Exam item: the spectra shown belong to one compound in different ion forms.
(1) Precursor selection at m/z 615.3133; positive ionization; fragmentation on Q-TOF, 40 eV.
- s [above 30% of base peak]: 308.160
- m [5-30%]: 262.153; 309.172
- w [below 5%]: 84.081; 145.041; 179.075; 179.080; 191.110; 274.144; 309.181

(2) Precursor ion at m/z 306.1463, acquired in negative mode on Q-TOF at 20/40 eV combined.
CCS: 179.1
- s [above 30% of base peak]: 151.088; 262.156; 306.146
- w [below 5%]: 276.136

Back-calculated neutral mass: 307.1530 from 615.3133 as [2M+H]+, 307.1536 from 306.1463 as [M-H]-.
Formula	C15H21N3O4
Fragments	from the [2M+H]+ precursor, 308.160 C15H22N3O4+; 262.153 C14H20N3O2+; 84.081 C5H10N+
Smiles	C(C)CCn1nc(C(=O)N2CCC(C)(C(=O)O)C2)ccc1=O
